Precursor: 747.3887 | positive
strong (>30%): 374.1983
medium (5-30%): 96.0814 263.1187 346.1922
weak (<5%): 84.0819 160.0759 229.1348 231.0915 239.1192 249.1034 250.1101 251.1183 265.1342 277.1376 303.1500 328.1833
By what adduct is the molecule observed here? [2M+H]+
So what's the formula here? C22H23N5O
RDBE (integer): 14
Top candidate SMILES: Cc1ccc(-n2cc(C(=O)N3CC4CCCN4Cc4ccccc43)nn2)cc1
Can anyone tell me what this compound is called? 9-[1-(4-methylphenyl)-1H-1,2,3-triazole-4-carbonyl]-3,9-diazatricyclo[8.4.0.0,3,7]tetradeca-1(14),10,12-triene
Instrument: Bruker timsTOF Pro 2
Collision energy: 20/40/60 eV combined
Collision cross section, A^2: 274.6
